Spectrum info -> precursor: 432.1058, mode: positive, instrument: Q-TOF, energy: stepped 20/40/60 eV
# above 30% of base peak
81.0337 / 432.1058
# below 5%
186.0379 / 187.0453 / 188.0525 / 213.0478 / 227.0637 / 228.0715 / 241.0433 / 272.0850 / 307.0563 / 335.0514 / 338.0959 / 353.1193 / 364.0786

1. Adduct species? [M+H]+
2. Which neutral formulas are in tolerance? C20H21N3O4S2 (+2.7 ppm), C16H21N3O9S (-3.1 ppm), C28H14FNO3 (+6.4 ppm), C20H15F6NO3 (+6.8 ppm), C16H17N9O2S2 (+9.0 ppm); 247 CHNOPSFCl formulas within 10 ppm
3. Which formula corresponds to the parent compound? C20H21N3O4S2
4. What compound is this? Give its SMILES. CC1Cc2cc(-c3csc(CC(=O)NCc4ccco4)n3)ccc2N1S(C)(=O)=O
